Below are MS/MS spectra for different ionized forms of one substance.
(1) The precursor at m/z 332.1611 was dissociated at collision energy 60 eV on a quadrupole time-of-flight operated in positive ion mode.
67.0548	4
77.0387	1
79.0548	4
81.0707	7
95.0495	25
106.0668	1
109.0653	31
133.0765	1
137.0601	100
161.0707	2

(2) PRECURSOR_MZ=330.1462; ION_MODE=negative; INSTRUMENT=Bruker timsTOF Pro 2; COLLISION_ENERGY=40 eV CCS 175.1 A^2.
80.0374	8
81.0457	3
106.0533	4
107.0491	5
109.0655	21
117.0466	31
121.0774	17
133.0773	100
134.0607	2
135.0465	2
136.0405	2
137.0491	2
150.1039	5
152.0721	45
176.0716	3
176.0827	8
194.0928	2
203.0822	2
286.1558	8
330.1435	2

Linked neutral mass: 331.1538 from 332.1611 as [M+H]+; 331.1535 from 330.1462 as [M-H]-
Elemental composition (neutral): C17H21N3O4. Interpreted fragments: from the [M+H]+ precursor, 137.0601 C8H9O2+; 109.0653 C7H9O+; 95.0495 C6H7O+; 81.0707 C6H9+; 79.0548 C6H7+. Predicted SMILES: Cc1oc(C)c(C(=O)N2CCCCC2c2[nH]ncc2C(=O)O)c1C.
